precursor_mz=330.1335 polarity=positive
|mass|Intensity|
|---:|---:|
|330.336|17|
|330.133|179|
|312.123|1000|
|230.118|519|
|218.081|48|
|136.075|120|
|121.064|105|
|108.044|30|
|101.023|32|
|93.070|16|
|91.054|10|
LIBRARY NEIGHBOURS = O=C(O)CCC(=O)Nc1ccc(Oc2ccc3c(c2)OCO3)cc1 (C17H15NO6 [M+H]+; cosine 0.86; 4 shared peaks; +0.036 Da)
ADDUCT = [M+H]+
NEUTRAL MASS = 329.1263
FORMULA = C18H19NO5
NEUTRAL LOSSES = H2O (water) to 312.123
SMILES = O=C(O)CCC(=O)Nc1ccc(OCCOc2ccccc2)cc1
NAME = 4-oxo-4-[4-(2-phenoxyethoxy)anilino]butanoic acid
INSTRUMENT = Orbitrap ID-X
COLLISION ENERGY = 15% (normalized)
